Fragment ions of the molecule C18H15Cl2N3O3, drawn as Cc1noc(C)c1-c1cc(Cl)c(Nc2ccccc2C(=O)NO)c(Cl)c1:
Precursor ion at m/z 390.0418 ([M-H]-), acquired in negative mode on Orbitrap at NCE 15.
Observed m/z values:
185.0346(22) 290.0917(36)(C17H12N3O2-) 318.0865(73)(C18H12N3O3-) 337.0601(10)(C18H12ClN3O2-) 354.0630(11)(C18H13ClN3O3-) 390.0397(100)(C18H14Cl2N3O3-)
